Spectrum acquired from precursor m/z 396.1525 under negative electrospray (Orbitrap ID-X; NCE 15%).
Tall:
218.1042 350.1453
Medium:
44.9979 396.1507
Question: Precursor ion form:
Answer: [M+HCOO]-
Question: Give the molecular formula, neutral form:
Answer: C15H21N5O5
Question: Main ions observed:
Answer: 350.1453 C15H20N5O5-; 218.1042 C10H12N5O-
Question: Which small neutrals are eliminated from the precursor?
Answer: CH2O2 (formic acid from the adduct) to 350.1453
Question: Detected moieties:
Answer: alcohol; imidazole; pyrimidine
Question: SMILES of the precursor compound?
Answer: OCC1OC(n2cnc3c(NC4CCCC4O)ncnc32)C(O)C1O
Question: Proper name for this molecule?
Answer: N-2-Hydroxycyclopentyladenosine
